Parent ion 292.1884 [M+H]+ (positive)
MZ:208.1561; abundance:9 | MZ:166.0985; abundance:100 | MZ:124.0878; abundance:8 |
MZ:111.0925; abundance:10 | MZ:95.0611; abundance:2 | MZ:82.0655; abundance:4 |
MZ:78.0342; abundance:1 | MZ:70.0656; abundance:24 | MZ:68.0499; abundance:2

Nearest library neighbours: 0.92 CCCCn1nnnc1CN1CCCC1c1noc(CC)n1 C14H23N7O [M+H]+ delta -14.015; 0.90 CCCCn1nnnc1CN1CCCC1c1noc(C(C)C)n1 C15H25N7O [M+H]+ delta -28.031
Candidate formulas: C13H21N7O (+1.3 ppm), C10H22FN7O2 (-2.7 ppm), C12H26ClN5O (-5.0 ppm); 12 CHNOPSFCl formulas within 10 ppm
Give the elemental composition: C13H21N7O
Label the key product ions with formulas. 166.0985 C8H12N3O+, 111.0925 C6H11N2+, 70.0656 C4H8N+
Are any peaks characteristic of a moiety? 70.0656 = pyrrolinium (proline/pyrrolidine immonium)
Q: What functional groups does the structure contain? tertiary amine; pyrrolidine
What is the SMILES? CCCCn1nnnc1CN1CCCC1c1noc(C)n1
So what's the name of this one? 1-butyl-5-{[2-(5-methyl-1,2,4-oxadiazol-3-yl)pyrrolidin-1-yl]methyl}-1H-1,2,3,4-tetrazole
Which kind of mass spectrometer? Bruker timsTOF Pro 2
Collision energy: 20/40/60 eV combined
Collision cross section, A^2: 168.6
